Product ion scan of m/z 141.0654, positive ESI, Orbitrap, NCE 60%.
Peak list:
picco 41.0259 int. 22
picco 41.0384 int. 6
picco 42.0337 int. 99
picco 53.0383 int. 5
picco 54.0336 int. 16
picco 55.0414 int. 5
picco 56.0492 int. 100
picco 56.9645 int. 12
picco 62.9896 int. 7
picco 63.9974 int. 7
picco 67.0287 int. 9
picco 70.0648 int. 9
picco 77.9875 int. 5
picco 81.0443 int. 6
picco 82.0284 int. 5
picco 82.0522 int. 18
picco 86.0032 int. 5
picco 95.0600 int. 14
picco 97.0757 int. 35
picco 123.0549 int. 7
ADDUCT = [M+H]+
NEUTRAL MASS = 140.0586
FRAGMENTS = 123.0549 C6H7N2O+, 97.0757 C5H9N2+, 95.0600 C5H7N2+, 82.0522 C4H6N2+, 81.0443 C4H5N2+, 67.0287 C3H3N2+
NEUTRAL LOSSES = H2O (water) to 123.0549, CO2 (carbon dioxide) to 97.0757, CH2O2 (formic acid (or H2O + CO)) to 95.0600, C3H6O2 (C3H6O2 (methyl acetate or propionic acid)) to 67.0287
FORMULA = C6H8N2O2
SMILES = Cc1n[nH]c(C)c1C(=O)O
